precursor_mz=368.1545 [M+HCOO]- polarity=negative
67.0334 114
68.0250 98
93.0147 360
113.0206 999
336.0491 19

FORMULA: C15H19F2N5O
SMILES: CC(c1ccc(F)c(F)c1)N(C)C(=O)NCCCn1cncn1
INSTRUMENT: Bruker timsTOF Pro 2
COLLISION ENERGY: 60 eV
CCS: 184.1
